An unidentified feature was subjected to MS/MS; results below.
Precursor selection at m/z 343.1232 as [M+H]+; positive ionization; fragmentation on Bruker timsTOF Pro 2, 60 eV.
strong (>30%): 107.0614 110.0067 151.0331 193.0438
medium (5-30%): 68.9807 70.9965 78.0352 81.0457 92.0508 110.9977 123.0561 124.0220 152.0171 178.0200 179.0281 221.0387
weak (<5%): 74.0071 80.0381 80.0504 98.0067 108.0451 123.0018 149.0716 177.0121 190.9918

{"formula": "C17H18N4O2S", "smiles": "Cc1nc(-c2c(C)noc2C)sc1C(=O)N(C)Cc1ccccn1"}
